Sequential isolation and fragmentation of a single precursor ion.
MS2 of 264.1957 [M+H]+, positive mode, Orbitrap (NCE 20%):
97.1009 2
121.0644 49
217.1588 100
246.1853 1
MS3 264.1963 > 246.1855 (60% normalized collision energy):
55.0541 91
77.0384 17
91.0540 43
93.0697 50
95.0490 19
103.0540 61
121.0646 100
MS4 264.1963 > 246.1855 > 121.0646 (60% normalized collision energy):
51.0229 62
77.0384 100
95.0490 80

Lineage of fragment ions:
C16H26NO2+ -(H2O)-> C16H24NO+ -(C8H15N)-> C8H9O+
1. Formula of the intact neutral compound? C16H25NO2
2. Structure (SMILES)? C1CCCCC1COc1cccc(C(O)CCN)c1
3. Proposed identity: Emixustat
